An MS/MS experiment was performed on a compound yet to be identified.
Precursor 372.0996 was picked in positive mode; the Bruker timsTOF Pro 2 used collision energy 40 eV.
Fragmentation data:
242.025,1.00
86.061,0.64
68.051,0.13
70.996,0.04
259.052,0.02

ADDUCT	[M+H]+
FORMULA	C16H16F3N3O2S
SMILES	O=C(NCc1csc(-c2ccc(C(F)(F)F)cc2)n1)C1CC(O)CN1
